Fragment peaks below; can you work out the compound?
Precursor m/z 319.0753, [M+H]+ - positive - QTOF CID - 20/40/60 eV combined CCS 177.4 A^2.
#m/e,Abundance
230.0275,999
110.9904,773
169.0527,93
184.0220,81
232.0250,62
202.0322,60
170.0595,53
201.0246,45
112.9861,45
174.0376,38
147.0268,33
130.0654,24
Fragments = 230.0275 C12H8NO2S+; 184.0220 C11H6NS+; 110.9904 C5H3OS+
Formula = C15H14N2O4S
Smiles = COC(=O)CNC(=O)c1cccc(NC(=O)c2cccs2)c1
